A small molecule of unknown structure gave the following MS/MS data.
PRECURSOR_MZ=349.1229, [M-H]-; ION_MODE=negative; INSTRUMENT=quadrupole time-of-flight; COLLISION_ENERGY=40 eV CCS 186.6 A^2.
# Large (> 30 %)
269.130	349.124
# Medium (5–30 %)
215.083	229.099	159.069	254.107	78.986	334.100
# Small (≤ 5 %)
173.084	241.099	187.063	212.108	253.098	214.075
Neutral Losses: CH3 (a methyl radical) to 334.100
Formula: C17H22N2O4S
Smiles: CC1(C)C(=O)Nc2ccc(C(=O)N3CCCC(S(C)(=O)=O)C3)cc21
Name: 5-(3-methanesulfonylpiperidine-1-carbonyl)-3,3-dimethyl-2,3-dihydro-1H-indol-2-one
